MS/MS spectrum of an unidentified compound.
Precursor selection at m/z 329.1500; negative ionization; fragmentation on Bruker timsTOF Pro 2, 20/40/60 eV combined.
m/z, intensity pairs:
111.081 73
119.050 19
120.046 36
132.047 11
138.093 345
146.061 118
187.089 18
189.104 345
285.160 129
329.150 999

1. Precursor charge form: [M-H]-
2. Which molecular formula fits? C18H22N2O4
3. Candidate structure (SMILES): O=C(O)c1cccc(C(=O)N2CCN(C(=O)C3CCCC3)CC2)c1
